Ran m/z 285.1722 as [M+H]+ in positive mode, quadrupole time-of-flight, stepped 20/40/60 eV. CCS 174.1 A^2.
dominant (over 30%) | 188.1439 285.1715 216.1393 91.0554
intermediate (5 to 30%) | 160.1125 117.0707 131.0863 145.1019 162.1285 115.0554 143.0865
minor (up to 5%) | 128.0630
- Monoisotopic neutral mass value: 284.1637
- Annotated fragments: 216.1393 C14H18NO+; 188.1439 C13H18N+; 91.0554 C7H7+
- Characteristic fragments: 91.0554 = benzyl/tropylium
- What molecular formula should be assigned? C16H20N4O
- Rings/DBs: 9
- Structural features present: amide, benzene ring, pyrrolidine
- Give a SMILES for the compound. CC(C(=O)N1CCC(Cc2ccccc2)C1)n1cncn1
